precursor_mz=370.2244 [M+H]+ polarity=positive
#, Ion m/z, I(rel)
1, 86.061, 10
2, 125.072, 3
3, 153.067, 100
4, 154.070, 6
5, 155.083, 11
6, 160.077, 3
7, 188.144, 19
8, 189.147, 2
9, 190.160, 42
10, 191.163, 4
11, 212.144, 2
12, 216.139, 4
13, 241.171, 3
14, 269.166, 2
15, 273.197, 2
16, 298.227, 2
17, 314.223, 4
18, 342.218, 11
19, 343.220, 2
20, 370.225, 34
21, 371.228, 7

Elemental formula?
C20H27N5O2
Report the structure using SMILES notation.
CN(C)C(=O)Cn1cc(C(=O)N2CCc3ccc(C(C)(C)C)cc3C2)nn1
MS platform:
Bruker timsTOF Pro 2
Collision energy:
20 eV
Collision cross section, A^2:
199.3
